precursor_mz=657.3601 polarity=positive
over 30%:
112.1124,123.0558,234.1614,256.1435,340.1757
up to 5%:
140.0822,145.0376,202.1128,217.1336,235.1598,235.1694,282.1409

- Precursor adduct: [2M+Na]+
- Calc. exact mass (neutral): 317.1852
- Top-ranked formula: C16H23N5O2
- Identify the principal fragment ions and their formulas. 234.1614 C13H20N3O+, 145.0376 C6H6N2NaO+, 123.0558 C6H7N2O+, 112.1124 C7H14N+
- Unsaturation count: 8
- Present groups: amide; pyrazole
- Give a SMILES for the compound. Cc1nc(C2(NC(=O)c3n[nH]c(C)c3C)CCCCCC2)no1
- Which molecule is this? 4,5-dimethyl-N-[1-(5-methyl-1,2,4-oxadiazol-3-yl)cycloheptyl]-1H-pyrazole-3-carboxamide
- Instrument: Bruker timsTOF Pro 2
- Energy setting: 60 eV
- CCS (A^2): 258.5
